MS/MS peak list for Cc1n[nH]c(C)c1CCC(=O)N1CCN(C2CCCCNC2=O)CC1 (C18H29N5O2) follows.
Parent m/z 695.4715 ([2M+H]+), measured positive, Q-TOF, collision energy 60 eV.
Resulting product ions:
- + (up to 5%): 87.092 / 112.076 / 169.159 / 303.218
- ++ (5 to 30%): 84.081 / 109.077 / 196.145
- +++ (over 30%): 198.161 / 237.172 / 348.241
